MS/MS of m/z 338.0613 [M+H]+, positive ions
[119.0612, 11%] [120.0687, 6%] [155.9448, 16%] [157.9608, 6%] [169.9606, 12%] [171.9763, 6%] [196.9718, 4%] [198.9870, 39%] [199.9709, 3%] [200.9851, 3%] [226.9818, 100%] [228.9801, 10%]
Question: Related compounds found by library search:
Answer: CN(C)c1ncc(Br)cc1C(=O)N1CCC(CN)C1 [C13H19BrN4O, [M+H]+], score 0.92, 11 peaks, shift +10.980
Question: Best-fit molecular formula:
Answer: C13H16BrN5O
Question: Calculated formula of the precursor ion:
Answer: C13H17BrN5O+
Question: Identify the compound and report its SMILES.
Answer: CCn1cc(NC(=O)c2cc(Br)cnc2N(C)C)cn1
Question: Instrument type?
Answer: Bruker timsTOF Pro 2
Question: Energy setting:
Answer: 40 eV
Question: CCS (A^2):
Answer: 175.4
